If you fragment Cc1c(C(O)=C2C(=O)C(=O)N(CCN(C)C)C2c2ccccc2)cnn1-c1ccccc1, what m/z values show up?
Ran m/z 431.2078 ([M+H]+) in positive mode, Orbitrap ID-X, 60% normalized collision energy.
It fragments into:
- intense: 58.0650; 72.0806; 132.0807
- moderate: 105.0698; 144.0807; 172.0758; 185.0710; 200.0707; 218.0815; 228.0657
- faint: 160.0757; 273.1242
